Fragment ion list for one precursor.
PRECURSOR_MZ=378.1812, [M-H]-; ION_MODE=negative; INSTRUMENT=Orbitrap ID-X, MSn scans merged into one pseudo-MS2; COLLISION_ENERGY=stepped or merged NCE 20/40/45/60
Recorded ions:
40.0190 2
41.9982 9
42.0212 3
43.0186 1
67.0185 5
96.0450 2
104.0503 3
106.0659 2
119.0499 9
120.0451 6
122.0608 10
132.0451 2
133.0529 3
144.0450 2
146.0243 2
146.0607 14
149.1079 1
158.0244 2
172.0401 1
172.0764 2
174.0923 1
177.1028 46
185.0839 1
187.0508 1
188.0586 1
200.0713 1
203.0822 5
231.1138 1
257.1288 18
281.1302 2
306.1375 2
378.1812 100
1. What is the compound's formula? C22H25N3O3
2. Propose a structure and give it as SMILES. CN(C)C(=O)Cc1ccc(NC(=O)C2CCCN2C(=O)c2ccccc2)cc1
